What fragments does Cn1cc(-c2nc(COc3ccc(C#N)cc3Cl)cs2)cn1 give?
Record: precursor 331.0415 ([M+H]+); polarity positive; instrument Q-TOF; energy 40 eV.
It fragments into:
> 30 % | 179.052, 108.056, 178.044 [C8H8N3S+]
5–30 % | 70.995, 164.028 [C7H6N3S+]
≤ 5 % | 138.024, 162.012 [C7H4N3S+], 72.002, 134.072, 163.020
